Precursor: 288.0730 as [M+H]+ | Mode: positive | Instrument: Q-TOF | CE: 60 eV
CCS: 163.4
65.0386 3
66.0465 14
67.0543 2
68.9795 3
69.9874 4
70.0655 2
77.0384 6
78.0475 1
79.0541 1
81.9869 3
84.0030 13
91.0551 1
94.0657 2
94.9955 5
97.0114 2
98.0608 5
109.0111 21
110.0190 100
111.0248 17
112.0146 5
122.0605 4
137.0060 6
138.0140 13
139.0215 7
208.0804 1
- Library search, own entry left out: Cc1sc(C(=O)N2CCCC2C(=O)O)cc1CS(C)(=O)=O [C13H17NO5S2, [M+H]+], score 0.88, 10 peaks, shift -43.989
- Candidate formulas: C8H14FNO9 (+1.6 ppm), C7H12F3N5O2S (-2.3 ppm), C12H17NO3S2 (+2.6 ppm), C14H16Cl2FN (+4.7 ppm); 35 CHNOPSFCl formulas within 10 ppm
- Molecular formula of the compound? C12H17NO3S2
- Diagnostic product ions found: 70.0655 = pyrrolinium (proline/pyrrolidine immonium)
- Please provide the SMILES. Cc1sc(C(=O)N2CCCC2)cc1CS(C)(=O)=O
- Substance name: 1-[4-(methanesulfonylmethyl)-5-methylthiophene-2-carbonyl]pyrrolidine
